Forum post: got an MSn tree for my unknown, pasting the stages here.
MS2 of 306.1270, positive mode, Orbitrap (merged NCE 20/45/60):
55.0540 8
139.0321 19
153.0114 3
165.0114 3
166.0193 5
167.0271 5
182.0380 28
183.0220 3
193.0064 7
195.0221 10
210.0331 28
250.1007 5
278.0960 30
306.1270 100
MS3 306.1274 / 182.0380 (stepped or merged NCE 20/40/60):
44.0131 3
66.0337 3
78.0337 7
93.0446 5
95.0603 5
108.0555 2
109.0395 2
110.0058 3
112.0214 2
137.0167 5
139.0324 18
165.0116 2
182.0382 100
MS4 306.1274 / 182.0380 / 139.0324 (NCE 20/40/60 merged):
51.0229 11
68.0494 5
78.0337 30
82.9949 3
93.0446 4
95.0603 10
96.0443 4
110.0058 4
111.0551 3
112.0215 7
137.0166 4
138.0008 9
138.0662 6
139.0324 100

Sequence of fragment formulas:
C15H20N3O2S+, minus C8H12O gives C7H8N3OS+, minus CHNO gives C6H7N2S+
Q: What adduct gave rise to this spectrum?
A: [M+H]+
Q: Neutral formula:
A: C15H19N3O2S
Q: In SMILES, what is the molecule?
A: CCC1(CNC(=O)c2cnc3c(c2)NC(=O)CS3)CCC1
